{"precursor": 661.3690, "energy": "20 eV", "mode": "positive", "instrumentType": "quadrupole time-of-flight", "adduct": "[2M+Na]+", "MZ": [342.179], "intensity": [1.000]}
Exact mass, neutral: 319.1896. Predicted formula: C17H25N3O3. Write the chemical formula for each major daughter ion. 342.179 C17H25N3NaO3+.
